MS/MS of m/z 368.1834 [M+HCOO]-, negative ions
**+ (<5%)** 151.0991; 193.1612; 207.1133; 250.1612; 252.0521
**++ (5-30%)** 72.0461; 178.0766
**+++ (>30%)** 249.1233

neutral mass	323.1845
formula	C16H25N3O4
fragments	249.1233 C13H17N2O3-, 207.1133 C11H15N2O2-, 178.0766 C9H10N2O2-, 72.0461 C3H6NO-
groups	amide; alcohol; piperidine
smiles	CNC(=O)CC1(O)CCCN(C(=O)c2nc(C(C)C)oc2C)C1
instrument	Bruker timsTOF Pro 2
collision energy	40 eV
ccs	195.8
